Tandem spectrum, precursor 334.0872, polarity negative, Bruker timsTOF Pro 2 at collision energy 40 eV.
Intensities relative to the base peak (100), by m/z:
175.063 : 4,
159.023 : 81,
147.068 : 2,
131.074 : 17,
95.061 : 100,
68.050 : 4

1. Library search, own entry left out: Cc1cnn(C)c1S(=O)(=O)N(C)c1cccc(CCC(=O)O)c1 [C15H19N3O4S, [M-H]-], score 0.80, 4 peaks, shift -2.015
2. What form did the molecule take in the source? [M-H]-
3. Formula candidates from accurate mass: C9H16F3N3O7 (+1.3 ppm), C15H17N3O4S (+1.5 ppm), C14H19ClFNO5 (+2.7 ppm); 75 CHNOPSFCl formulas within 10 ppm
4. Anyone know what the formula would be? C15H17N3O4S
5. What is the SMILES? Cc1cnn(C)c1S(=O)(=O)N1CCCc2c(C(=O)O)cccc21
